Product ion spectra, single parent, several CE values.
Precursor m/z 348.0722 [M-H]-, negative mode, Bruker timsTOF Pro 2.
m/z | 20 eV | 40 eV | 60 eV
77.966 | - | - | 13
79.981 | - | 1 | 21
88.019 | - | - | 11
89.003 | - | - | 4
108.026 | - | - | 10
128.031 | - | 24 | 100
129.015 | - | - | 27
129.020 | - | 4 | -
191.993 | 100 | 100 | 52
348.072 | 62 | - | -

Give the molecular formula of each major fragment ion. 191.993 C6H4F2NO2S-, 79.981 H2NO2S-, 77.966 NO2S-. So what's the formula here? C14H17F2NO5S. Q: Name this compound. 3-(3,4-difluorobenzenesulfonamido)-2-(oxan-4-yl)propanoic acid. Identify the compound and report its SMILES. O=C(O)C(CNS(=O)(=O)c1ccc(F)c(F)c1)C1CCOCC1.
